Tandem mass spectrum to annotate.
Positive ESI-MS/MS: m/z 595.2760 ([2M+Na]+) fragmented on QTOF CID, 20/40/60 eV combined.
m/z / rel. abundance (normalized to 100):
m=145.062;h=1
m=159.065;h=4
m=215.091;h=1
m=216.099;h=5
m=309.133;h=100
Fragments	309.133 C15H18N4NaO2+
Formula	C15H18N4O2
Groups	amide, benzene ring
Smiles	CC(Oc1ccccc1)C(=O)NC1CCCn2ncnc21
Name	2-phenoxy-N-{5H,6H,7H,8H-[1,2,4]triazolo[1,5-a]pyridin-8-yl}propanamide
